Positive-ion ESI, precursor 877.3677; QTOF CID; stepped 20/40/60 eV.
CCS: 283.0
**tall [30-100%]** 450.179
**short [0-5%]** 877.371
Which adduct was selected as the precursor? [2M+Na]+. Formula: C26H25N3O3.
